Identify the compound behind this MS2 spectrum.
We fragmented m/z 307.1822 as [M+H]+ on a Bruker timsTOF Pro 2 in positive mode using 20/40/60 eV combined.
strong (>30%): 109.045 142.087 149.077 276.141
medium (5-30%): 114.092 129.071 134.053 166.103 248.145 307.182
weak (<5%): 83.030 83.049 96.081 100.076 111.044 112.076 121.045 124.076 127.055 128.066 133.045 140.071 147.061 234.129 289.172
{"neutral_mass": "306.1744", "precursor_ion": "C17H24FN2O2+", "fragments": "276.141 C16H19FNO2+, 248.145 C15H19FNO+, 166.103 C10H13FN+, 149.077 C10H10F+, 142.087 C7H12NO2+, 134.053 C9H7F+, 114.092 C6H12NO+, 109.045 C7H6F+", "neutral_losses": "CH5N (methylamine) to 276.141", "diagnostic_ions": "109.045 = fluorobenzyl", "formula": "C17H23FN2O2", "rdbe": "7", "groups": "amide, benzene ring, pyrrolidine, aryl fluoride", "smiles": "CNC(=O)CCCCC(=O)N1CCCC1c1cccc(F)c1"}
